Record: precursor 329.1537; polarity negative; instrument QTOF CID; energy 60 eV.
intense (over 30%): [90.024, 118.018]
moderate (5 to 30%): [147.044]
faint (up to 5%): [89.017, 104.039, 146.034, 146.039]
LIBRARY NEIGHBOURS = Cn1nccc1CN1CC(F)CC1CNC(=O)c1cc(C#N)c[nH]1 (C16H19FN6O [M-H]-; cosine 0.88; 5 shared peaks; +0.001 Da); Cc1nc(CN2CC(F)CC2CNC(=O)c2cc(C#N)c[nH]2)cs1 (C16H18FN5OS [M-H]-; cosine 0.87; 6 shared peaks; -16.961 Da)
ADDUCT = [M-H]-
FORMULA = C16H19FN6O
RDBE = 10
SMILES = Cn1cc(CN2CC(F)CC2CNC(=O)c2cc(C#N)c[nH]2)cn1
